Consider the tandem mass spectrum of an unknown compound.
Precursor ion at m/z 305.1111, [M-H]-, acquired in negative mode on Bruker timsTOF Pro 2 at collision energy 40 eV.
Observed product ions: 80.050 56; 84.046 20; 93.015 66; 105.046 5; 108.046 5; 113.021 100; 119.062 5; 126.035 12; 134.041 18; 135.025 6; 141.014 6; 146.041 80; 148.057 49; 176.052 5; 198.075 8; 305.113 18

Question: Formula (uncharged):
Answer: C16H16F2N2O2
Question: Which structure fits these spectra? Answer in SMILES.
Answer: c1c[nH]c(C)c1C(=O)N1CCOC(c2ccc(F)cc2F)C1
Question: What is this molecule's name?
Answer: 2-(2,4-difluorophenyl)-4-(2-methyl-1H-pyrrole-3-carbonyl)morpholine
